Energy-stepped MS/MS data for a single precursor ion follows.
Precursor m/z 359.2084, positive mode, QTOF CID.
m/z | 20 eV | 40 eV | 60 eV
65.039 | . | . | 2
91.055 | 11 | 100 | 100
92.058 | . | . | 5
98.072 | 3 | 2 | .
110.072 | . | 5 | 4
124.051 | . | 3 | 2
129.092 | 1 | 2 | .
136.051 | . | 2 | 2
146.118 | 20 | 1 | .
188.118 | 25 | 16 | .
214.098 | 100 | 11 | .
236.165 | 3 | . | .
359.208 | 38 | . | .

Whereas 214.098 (C12H12N3O+) is the most intense fragment under gentle conditions, 91.055 (C7H7+) prevails under harsh ones.
Precursor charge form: [M+H]+
Predicted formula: C19H26N4O3
Proposed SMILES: Cc1cc(NC(=O)NCC2(CO)CCOCC2)n(Cc2ccccc2)n1
